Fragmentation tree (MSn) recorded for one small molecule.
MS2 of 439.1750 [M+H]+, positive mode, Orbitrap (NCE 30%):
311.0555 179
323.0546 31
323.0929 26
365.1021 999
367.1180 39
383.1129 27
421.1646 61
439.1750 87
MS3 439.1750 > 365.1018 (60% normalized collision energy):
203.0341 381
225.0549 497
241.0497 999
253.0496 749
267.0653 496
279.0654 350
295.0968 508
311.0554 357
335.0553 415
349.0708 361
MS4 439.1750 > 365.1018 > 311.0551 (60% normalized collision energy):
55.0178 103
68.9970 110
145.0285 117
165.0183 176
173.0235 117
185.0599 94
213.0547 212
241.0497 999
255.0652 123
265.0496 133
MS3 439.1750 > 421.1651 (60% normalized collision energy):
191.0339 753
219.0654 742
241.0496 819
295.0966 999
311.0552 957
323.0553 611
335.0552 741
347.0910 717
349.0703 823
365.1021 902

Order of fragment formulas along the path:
C25H27O7+ -(C4H10O)-> C21H17O6+ -(C4H6)-> C17H11O6+
C25H27O7+ -(H2O)-> C25H25O6+
Predicted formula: C25H26O7
2D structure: C=C(C)C(O)Cc1c(O)cc(O)c2c(=O)c(CC=C(C)C)c(-c3ccc(O)cc3O)oc12
